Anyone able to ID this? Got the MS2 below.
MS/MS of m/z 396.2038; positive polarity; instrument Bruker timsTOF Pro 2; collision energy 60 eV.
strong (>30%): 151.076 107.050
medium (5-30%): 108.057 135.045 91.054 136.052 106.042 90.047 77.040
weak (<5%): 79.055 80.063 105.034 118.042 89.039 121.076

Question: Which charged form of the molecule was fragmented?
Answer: [M+H]+
Question: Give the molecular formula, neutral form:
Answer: C21H25N5O3
Question: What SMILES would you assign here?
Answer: n1ccc(N(C)C)cc1C(=O)Nc1c(C)cnn1Cc1ccc(OC)c(OC)c1
